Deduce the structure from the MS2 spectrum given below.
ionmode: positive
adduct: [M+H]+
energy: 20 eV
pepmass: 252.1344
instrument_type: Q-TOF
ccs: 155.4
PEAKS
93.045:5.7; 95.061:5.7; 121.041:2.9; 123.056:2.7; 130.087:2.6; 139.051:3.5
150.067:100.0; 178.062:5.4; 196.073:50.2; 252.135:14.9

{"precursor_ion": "C12H18N3O3+", "formula": "C12H17N3O3", "rdbe": "6", "smiles": "CCC(C)N(CC(=O)O)C(=O)c1ccnc(C)n1"}
